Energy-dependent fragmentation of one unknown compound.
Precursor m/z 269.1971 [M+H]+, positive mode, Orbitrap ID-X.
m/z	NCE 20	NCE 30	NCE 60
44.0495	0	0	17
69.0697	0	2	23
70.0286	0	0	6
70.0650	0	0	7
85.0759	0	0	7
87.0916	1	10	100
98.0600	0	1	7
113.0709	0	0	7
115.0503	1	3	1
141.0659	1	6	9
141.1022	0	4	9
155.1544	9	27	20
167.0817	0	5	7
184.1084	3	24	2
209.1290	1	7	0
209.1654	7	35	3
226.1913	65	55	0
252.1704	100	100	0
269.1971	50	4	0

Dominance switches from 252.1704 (C13H22N3O2+) to 87.0916 (C4H11N2+) across the collision energy range.
Which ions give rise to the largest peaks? 252.1704 C13H22N3O2+; 226.1913 C12H24N3O+; 209.1654 C12H21N2O+; 184.1084 C8H14N3O2+; 155.1544 C9H19N2+; 87.0916 C4H11N2+; 69.0697 C5H9+; 44.0495 C2H6N+. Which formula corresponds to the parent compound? C13H24N4O2. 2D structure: NC(=O)NCCC(=O)N1CCN(C2CCCC2)CC1.
